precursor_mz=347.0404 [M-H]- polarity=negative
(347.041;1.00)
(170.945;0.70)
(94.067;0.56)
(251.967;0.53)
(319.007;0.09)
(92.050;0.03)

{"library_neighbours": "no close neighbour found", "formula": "C16H17BrN2O2", "fragments": "251.967 C10H7BrNO2-, 170.945 C6H4BrO-, 94.067 C6H8N-", "smiles": "N#CC1(C(=O)NC2CCOc3c(Br)cccc32)CCCC1", "name": "N-(8-bromo-3,4-dihydro-2H-1-benzopyran-4-yl)-1-cyanocyclopentane-1-carboxamide", "instrument": "Bruker timsTOF Pro 2", "collision_energy": "20 eV", "ccs": "174.7"}
